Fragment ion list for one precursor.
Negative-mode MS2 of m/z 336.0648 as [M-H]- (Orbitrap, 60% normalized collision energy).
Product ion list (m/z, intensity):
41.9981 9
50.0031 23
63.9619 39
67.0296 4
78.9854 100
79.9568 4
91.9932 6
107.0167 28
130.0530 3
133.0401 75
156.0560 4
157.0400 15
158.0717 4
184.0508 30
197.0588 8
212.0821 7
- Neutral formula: C14H15N3O5S
- Proposed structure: CC(C(=O)Nc1cccc(-n2ccc(C(=O)O)n2)c1)S(C)(=O)=O
